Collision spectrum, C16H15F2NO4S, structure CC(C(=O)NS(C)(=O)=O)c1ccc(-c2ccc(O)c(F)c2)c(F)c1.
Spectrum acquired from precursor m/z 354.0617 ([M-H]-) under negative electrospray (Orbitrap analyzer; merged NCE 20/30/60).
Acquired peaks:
high [above 30% of base peak]: 233.0778 [C14H11F2O-] / 354.0614 [C16H14F2NO4S-]
mid [5-30%]: 213.0722 [C14H10FO-] / 231.0631 [C14H9F2O-]
low [below 5%]: 185.0773 [C13H10F-] / 203.0879 / 211.0569 [C14H8FO-]
